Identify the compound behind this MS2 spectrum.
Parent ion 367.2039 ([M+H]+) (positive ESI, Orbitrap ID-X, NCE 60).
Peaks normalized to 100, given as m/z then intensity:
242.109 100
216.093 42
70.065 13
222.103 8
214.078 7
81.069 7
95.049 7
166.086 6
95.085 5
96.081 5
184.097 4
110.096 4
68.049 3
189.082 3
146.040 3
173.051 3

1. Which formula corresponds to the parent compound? C20H23FN6
2. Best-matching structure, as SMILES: Cc1cnn(CCN2CCN(c3ncnc(-c4ccccc4)c3F)CC2)c1
3. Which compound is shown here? 5-fluoro-4-{4-[2-(4-methyl-1H-pyrazol-1-yl)ethyl]piperazin-1-yl}-6-phenylpyrimidine
